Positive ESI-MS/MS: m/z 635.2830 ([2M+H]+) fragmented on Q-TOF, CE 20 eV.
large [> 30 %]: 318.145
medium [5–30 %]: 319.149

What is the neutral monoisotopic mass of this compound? 317.1376
Write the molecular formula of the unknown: C16H19N3O4
